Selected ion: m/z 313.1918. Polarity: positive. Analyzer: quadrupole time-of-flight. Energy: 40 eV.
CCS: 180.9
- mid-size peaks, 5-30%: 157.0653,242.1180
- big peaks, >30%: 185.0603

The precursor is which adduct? [M+H]+. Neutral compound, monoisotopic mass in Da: 312.1838. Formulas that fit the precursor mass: C12H24N8S (+0.2 ppm), C19H24N2O2 (+2.4 ppm), C15H30ClFO3 (-7.1 ppm), C16H28N2O2S (-8.4 ppm), C12H29FN4S2 (+8.8 ppm); 26 CHNOPSFCl formulas within 10 ppm. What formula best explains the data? C19H24N2O2. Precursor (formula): C19H25N2O2+. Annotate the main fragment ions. 242.1180 C15H16NO2+, 185.0603 C12H9O2+, 157.0653 C11H9O+. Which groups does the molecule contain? amide; methoxy; tertiary amine; benzene ring; pyrrolidine. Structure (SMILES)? O(C)c1ccc2cc(C(=O)NCCCN3CCCC3)ccc2c1.
